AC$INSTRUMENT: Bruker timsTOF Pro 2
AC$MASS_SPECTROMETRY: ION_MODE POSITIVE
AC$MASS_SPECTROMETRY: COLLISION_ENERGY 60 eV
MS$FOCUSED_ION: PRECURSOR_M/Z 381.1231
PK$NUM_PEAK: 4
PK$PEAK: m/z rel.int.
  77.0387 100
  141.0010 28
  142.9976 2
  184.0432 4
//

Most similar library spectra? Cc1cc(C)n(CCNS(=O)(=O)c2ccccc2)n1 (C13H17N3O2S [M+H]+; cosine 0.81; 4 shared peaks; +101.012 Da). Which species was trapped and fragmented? [M+H]+. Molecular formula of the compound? C16H20N4O5S. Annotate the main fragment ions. 184.0432 C8H10NO2S+; 141.0010 C6H5O2S+; 77.0387 C6H5+. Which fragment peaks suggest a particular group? 77.0387 = phenyl. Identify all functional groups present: amide; sulfonamide; benzene ring. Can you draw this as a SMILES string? Cc1cc(NC(=O)CN(C)C(=O)CN(C)S(=O)(=O)c2ccccc2)no1.
